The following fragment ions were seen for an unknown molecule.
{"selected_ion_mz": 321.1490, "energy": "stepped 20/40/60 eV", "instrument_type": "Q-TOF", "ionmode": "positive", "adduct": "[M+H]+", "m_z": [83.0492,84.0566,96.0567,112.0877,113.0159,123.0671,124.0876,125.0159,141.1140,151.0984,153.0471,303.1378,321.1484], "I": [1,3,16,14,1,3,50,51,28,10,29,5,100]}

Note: [M+H]+ assumed; M = 321.1490 - 1.0073 = 320.1417 Da.
Candidates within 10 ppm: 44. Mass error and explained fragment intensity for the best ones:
C14H20N6OS -0.6 ppm, 100%
C11H18F2N6O3 +2.7 ppm, 100%
C13H24N2O5S +3.5 ppm, 100%
C16H21ClN4O +4.2 ppm, 100%
While C16H21ClN4O and C14H20N6OS explain an equal share of the peaks, the assignment goes to C16H21ClN4O (+4.2 ppm, RDBE 8).
Taking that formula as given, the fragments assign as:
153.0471 C9H10Cl+, loss of C7H12N4O
151.0984 C7H11N4+, loss of C9H11ClO
141.1140 C6H13N4+, loss of C10H9ClO
125.0159 C7H6Cl+, loss of C9H16N4O; chlorobenzyl
124.0876 C6H10N3+, loss of C10H12ClNO
112.0877 C5H10N3+, loss of C11H12ClNO
96.0567 C4H6N3+, loss of C12H16ClNO
Cleavage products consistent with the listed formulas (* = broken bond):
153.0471 *C(C)(C)c1cccc(Cl)c1
141.1140 *NCCc1nncn1CC
124.0876 *CCc1nncn1CC
112.0877 *Cc1nncn1CC
We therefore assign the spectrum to CCn1cnnc1CCNC(=O)C(C)(C)c1cccc(Cl)c1, a compound of formula C16H21ClN4O.
